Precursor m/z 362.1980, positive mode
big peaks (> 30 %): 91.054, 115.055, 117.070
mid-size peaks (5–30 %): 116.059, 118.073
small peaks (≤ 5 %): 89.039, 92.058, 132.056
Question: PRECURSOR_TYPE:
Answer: [M+H]+
Question: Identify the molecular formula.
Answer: C21H23N5O
Question: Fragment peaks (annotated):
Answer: 117.070 C9H9+, 115.055 C9H7+, 91.054 C7H7+
Question: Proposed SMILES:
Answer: Cc1[nH]nc2ncc(C(=O)N3CCN(CC=Cc4ccccc4)CC3)cc12
Question: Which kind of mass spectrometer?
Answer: Bruker timsTOF Pro 2
Question: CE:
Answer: 60 eV
Question: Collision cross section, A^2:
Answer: 204.1
